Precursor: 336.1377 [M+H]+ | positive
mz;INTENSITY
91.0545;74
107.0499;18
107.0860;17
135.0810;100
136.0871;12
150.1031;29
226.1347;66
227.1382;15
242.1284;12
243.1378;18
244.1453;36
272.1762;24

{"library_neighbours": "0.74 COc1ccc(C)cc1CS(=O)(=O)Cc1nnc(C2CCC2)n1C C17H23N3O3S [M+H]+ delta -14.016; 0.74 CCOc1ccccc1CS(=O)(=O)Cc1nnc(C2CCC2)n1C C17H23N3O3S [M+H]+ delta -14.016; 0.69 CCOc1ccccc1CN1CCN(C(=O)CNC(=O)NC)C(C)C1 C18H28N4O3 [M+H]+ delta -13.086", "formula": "C16H21N3O3S", "fragments": "135.0810 C9H11O+, 107.0860 C8H11+, 107.0499 C7H7O+, 91.0545 C7H7+", "name": "3-[(2-ethoxyphenyl)methanesulfonyl]-5H,6H,7H,8H,9H-[1,2,4]triazolo[4,3-a]azepine", "smiles": "CCOc1ccccc1CS(=O)(=O)c1nnc2n1CCCCC2", "instrument": "Bruker timsTOF Pro 2", "collision_energy": "40 eV", "ccs": "172.0"}
